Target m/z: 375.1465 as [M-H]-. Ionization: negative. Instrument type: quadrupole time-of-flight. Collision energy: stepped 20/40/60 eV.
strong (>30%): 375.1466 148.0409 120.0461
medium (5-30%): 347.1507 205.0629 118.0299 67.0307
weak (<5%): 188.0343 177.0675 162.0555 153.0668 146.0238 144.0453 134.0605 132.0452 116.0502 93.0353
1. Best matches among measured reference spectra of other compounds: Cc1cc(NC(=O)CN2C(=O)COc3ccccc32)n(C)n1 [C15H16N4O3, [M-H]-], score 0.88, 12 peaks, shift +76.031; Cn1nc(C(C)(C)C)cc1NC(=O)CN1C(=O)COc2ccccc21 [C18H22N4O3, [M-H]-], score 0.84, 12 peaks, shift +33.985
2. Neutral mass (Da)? 376.1535
3. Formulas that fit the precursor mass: C14H25F4N2O3P (-0.3 ppm), C21H20N4O3 (+0.6 ppm), C15H25ClF4N2O2 (-0.8 ppm), C15H21N8O2P (+3.4 ppm); 100 CHNOPSFCl formulas within 10 ppm
4. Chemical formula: C21H20N4O3
5. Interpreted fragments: 347.1507 C20H19N4O2-; 205.0629 C10H9N2O3-; 148.0409 C8H6NO2-; 120.0461 C7H6NO-; 118.0299 C7H4NO-
6. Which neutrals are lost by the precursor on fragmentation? CO (carbon monoxide) to 347.1507
7. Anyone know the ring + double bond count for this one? 14
8. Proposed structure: O=C(CN1C(=O)COc2ccccc21)NCc1ccccc1Cn1cccn1
